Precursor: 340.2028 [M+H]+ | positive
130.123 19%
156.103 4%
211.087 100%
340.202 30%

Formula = C20H25N3O2
Groups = amide; methoxy; aniline nitrogen; benzene ring; pyridine; piperidine
Smiles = COCC1CCCN(C(=O)c2ccccc2NCc2cccnc2)C1
Instrument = Bruker timsTOF Pro 2
Collision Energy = 20 eV
Ccs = 177.4
